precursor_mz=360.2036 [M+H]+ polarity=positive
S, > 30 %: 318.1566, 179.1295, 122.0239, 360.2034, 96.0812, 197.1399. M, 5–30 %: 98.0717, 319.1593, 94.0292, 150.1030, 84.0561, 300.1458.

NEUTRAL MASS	359.1957
FORMULA	C18H25N5O3
FRAGMENTS	318.1566 C15H20N5O3+; 197.1399 C9H17N4O+; 179.1295 C9H15N4+; 150.1030 C8H12N3+; 122.0239 C6H4NO2+; 98.0717 C4H8N3+; 96.0812 C6H10N+; 94.0292 C5H4NO+
NEUTRAL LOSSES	C3H6 (propene) to 318.1566
GROUPS	amide, alcohol, pyridine, piperidine
SMILES	CC(C)Oc1ncccc1C(=O)N1CCCC(O)(Cc2nncn2C)C1
INSTRUMENT	Bruker timsTOF Pro 2
COLLISION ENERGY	stepped 20/40/60 eV
CCS	182.0
